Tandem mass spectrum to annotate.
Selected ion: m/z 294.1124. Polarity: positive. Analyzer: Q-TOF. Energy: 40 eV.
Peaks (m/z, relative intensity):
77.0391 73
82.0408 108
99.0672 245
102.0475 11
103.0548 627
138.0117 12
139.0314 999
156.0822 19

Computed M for [M+H]+: 294.1124 - 1.0073 = 293.1051
Accurate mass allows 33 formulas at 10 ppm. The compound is C13H16ClN5O (+2.7 ppm, 8 rings plus double bonds).
Breaking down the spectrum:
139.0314 C8H8Cl+, loss of C5H9N5O
103.0548 C8H7+, loss of C5H10ClN5O
99.0672 C3H7N4+, loss of C10H10ClNO
82.0408 C3H4N3+, loss of C10H13ClN2O
77.0391 C6H5+, loss of C7H12ClN5O; phenyl
Substructure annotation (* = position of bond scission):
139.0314 *C(C)c1ccc(Cl)cc1
103.0548 *c1ccc(C(*)C)cc1
99.0672 *NCc1cn(*)nn1
82.0408 *Cc1cn(*)nn1
Structure: CNC(=O)NCc1cn(C(C)c2ccc(Cl)cc2)nn1 (C13H16ClN5O).
